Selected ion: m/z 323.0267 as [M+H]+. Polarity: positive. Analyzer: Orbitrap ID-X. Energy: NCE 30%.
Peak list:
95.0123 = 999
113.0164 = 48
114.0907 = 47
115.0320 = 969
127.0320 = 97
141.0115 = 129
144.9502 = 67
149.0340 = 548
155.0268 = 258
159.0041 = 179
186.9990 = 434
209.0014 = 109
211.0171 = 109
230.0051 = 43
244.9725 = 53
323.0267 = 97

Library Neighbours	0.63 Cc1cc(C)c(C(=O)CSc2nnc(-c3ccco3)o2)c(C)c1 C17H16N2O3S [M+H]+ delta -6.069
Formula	C12H10N4O3S2
Rdbe	10
Smiles	s1cc(C)nc1NC(=O)CSc1nnc(-c2ccco2)o1
Name	2-[[5-(furan-2-yl)-1,3,4-oxadiazol-2-yl]sulfanyl]-N-(4-methyl-1,3-thiazol-2-yl)acetamide
